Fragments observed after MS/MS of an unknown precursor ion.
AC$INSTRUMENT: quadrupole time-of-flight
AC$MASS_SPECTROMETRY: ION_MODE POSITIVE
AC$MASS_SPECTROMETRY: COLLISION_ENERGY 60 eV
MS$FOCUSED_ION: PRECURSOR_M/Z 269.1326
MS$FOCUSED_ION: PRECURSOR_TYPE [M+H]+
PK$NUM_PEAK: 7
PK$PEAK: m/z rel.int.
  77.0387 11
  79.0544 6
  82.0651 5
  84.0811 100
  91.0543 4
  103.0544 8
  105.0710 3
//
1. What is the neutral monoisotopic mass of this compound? 268.1245
2. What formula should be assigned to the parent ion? C13H21N2O2S+
3. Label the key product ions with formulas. 105.0710 C8H9+, 103.0544 C8H7+, 91.0543 C7H7+, 84.0811 C5H10N+, 82.0651 C5H8N+, 79.0544 C6H7+, 77.0387 C6H5+
4. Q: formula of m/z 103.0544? C8H7+
5. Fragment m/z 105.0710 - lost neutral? C5H12N2O2S
6. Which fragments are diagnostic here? 91.0543 = benzyl/tropylium, 84.0811 = tetrahydropyridinium (piperidine type), 77.0387 = phenyl
7. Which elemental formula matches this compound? C13H20N2O2S
8. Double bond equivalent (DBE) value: 5
9. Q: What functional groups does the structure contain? secondary amine, sulfonamide, benzene ring, piperidine
10. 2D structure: CCc1ccccc1S(=O)(=O)NC1CCCNC1
